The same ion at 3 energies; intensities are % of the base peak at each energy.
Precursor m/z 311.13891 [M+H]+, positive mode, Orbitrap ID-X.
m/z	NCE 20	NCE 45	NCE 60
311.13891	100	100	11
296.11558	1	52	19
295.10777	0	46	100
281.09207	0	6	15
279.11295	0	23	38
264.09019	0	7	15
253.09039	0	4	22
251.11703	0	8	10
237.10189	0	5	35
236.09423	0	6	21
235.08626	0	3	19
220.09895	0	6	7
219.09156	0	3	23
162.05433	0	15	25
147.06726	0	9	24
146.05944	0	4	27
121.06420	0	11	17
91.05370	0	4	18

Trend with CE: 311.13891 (C18H19N2O3+) dominant early, 295.10777 (C17H15N2O3+) dominant late.
Fragments: 296.11558 C17H16N2O3+; 295.10777 C17H15N2O3+; 281.09207 C16H13N2O3+; 279.11295 C17H15N2O2+; 237.10189 C15H13N2O+; 236.09423 C15H12N2O+; 235.08626 C15H11N2O+; 219.09156 C15H11N2+
Formula: C18H18N2O3
Smiles: [nH]1nc(-c2ccc(OC)cc2O)c(-c2ccccc2OC)c1C
